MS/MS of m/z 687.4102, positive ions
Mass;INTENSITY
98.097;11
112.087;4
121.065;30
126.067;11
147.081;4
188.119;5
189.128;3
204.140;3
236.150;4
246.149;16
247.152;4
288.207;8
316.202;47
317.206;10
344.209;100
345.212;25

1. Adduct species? [2M+H]+
2. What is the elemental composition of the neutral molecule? C18H25N5O2
3. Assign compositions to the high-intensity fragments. 344.209 C18H26N5O2+; 246.149 C15H20NO2+; 236.150 C11H18N5O+; 147.081 C10H11O+; 121.065 C8H9O+; 98.097 C6H12N+
4. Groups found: amide, methoxy, benzene ring
5. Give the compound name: 2-(5-ethyl-1H-1,2,3,4-tetrazol-1-yl)-1-[2-(4-methoxyphenyl)azepan-1-yl]ethan-1-one
6. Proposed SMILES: N1(C(=O)Cn2nnnc2CC)CCCCCC1c1ccc(OC)cc1
7. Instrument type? Bruker timsTOF Pro 2
8. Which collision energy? stepped 20/40/60 eV
9. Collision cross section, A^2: 263.8
